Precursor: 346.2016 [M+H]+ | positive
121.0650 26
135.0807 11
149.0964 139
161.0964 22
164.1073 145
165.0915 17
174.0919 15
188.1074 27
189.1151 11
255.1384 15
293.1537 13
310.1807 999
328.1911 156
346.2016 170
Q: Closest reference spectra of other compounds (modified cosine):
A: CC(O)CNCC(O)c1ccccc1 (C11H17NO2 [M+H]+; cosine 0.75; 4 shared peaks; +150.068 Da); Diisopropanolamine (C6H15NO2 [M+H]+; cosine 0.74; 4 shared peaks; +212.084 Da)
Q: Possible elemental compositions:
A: C20H27NO4 (+0.9 ppm), C13H27N7O2S (-1.1 ppm), C21H28FNS (+4.9 ppm), C18H32FNS2 (-4.9 ppm); 16 CHNOPSFCl formulas within 5 ppm
Q: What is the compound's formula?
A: C20H27NO4
Q: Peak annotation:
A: 328.1911 C20H26NO3+; 310.1807 C20H24NO2+; 164.1073 C10H14NO+; 149.0964 C10H13O+
Q: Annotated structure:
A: COc1ccc(C(O)C(C)NC(C)C(O)c2ccc(OC)cc2)cc1
Q: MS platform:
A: Orbitrap ID-X
Q: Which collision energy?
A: NCE 20
